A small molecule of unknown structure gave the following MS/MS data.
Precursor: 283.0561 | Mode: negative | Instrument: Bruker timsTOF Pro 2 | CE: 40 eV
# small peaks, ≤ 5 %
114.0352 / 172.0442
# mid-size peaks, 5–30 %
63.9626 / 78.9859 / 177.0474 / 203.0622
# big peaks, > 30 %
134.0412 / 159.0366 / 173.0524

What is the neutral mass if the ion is [M-H]-? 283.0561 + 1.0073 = 284.0634 Da.
We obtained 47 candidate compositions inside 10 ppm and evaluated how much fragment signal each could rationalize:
C13H17O3PS -0.8 ppm, 99%
C12H13FN2O3S +1.0 ppm, 100%
C15H12N2O2S +5.0 ppm, 100%
C7H16N4O4S2 +7.3 ppm, 100%
Fragment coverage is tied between C12H13FN2O3S and C15H12N2O2S; the assignment is C12H13FN2O3S (+1.0 ppm, RDBE 7).
Interpreting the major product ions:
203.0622 C11H8FN2O-, loss of CH4O2S
177.0474 C9H6FN2O-, loss of C3H6O2S
173.0524 C10H6FN2-, loss of C2H6O3S
159.0366 C9H4FN2-, loss of C3H8O3S
134.0412 C8H5FN-, loss of C4H7NO3S
78.9859 CH3O2S-, loss of C11H9FN2O
63.9626 O2S-, loss of C12H12FN2O
Interpreted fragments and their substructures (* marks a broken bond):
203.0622 *CCNC(=O)c1c[nH]c2ccc(F)cc12
177.0474 *NC(=O)c1c[nH]c2ccc(F)cc12
134.0412 *c1c[nH]c2ccc(F)cc12
78.9859 *S(C)(=O)=O
Correct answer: CS(=O)(=O)CCNC(=O)c1c[nH]c2ccc(F)cc12 with formula C12H13FN2O3S
